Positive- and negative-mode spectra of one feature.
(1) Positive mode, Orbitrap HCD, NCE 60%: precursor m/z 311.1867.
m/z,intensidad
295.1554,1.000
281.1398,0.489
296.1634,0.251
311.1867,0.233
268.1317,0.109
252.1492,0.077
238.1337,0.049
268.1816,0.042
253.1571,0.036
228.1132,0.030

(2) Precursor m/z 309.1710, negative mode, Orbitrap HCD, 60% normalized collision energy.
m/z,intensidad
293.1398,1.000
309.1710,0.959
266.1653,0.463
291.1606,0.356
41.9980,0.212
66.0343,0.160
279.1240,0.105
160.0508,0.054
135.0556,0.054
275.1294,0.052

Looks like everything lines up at 310.1794 from 311.1867 as [M+H]+; 310.1783 from 309.1710 as [M-H]- neutral.
{"formula": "C18H22N4O", "fragments": "from the [M+H]+ precursor, 296.1634 C17H20N4O+, 295.1554 C17H19N4O+, 281.1398 C16H17N4O+, 268.1317 C15H16N4O+, 252.1492 C16H18N3+", "smiles": "CC(C)(C)c1cc(Nc2ccc(C(N)=O)cc2)nc(C2CC2)n1"}
